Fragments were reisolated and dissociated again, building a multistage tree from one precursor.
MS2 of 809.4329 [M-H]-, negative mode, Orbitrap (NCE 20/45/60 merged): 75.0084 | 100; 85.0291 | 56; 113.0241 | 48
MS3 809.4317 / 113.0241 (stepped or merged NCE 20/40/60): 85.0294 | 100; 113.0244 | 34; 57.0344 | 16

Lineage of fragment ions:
C42H65O15-, minus C37H60O12 gives C5H5O3-
{"formula": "C42H66O15", "class": "Prenol lipids / Terpene glycosides", "smiles": "CC1(CO)CCC2(C(=O)OC3OC(CO)C(O)C(O)C3O)CCC3(C)C(=CCC4C5(C)CCC(OC6OC(C(=O)O)C(O)C(O)C6O)C(C)(C)C5CCC43C)C2C1", "reported_from": "Tetraena decumbens"}
